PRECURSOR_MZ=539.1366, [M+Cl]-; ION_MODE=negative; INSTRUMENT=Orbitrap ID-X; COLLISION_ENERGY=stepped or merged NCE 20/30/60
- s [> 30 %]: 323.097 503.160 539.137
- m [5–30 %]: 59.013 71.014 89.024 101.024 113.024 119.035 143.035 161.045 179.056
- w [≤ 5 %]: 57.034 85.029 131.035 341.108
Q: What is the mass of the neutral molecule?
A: 504.1690
Q: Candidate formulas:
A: C16H31F3O14 (+1.2 ppm), C34H29ClS (-1.3 ppm), C18H32O16 (-3.6 ppm), C24H24ClF3N6O (+3.9 ppm), C32H22F2N2O2 (+4.5 ppm); 210 CHNOPSFCl formulas within 5 ppm
Q: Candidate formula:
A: C18H32O16
Q: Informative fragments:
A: 113.024 = hexuronic-acid or hexose ring fragment, 59.013 = acetate or sugar cross-ring ion
Q: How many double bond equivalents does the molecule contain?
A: 3
Q: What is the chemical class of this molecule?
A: Carbohydrates and carbohydrate conjugates
Q: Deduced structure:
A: OCC1OC(OC2C(O)C(CO)OC2(CO)OC2OC(CO)C(O)C(O)C2O)C(O)C(O)C1O
Q: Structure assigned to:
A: Melezitose
